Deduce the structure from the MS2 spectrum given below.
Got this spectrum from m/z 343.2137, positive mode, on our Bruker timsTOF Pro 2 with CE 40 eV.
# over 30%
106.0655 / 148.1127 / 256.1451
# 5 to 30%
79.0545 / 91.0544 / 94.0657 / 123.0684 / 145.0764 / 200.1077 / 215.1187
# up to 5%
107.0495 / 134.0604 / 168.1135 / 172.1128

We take [M+H]+, so the intact neutral weighs 343.2137 - 1.0073 = 342.2064 Da.
Neutral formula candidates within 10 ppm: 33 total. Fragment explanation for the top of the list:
C12H26N10S +0.5 ppm, 57%
C19H26N4O2 +2.5 ppm, 100%
C9H24F2N10O2 +3.6 ppm, 65%
C12H23FN10O +7.0 ppm, 100%
C24H26N2 -9.3 ppm, 57%
Tied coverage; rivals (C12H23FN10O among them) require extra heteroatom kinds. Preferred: C19H26N4O2, +2.5 ppm, RDBE 9.
My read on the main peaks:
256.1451 C15H18N3O+, loss of C4H9NO
200.1077 C13H14NO+, loss of C6H13N3O
148.1127 C10H14N+, loss of C9H13N3O2
145.0764 C9H9N2+, loss of C10H18N2O2
106.0655 C7H8N+, loss of C12H19N3O2
Annotated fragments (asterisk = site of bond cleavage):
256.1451 *C(c1ccccc1)N1CCCC(c2nc(C)no2)C1
200.1077 *C(=O)C(c1ccccc1)N1CCCC(*)C1
Formula C19H26N4O2 - structure Cc1noc(C2CCCN(C(C(=O)NC(C)C)c3ccccc3)C2)n1.
Isomeric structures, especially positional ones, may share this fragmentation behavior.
